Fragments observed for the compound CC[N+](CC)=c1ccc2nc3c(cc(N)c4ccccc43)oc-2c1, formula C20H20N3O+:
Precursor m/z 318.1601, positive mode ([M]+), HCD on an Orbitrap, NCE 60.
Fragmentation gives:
318.1606; 6 / 288.1139; 6 / 274.0978; 100 / 260.0945; 6 / 246.0786; 2 / 167.0476; 7 / 166.0416; 4 / 118.0409; 3
